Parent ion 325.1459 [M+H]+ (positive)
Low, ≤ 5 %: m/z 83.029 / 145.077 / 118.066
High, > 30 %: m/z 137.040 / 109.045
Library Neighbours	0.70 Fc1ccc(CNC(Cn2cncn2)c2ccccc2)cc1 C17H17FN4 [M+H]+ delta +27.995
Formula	C18H17FN4O
Precursor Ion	C18H18FN4O+
Fragments	137.040 C8H6FO+, 109.045 C7H6F+
Diagnostic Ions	109.045 = fluorobenzyl
Smiles	Cc1cccc(C(=O)NCCc2cnn(-c3ccccc3)n2)c1F
Instrument	Orbitrap ID-X
Collision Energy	NCE 60%
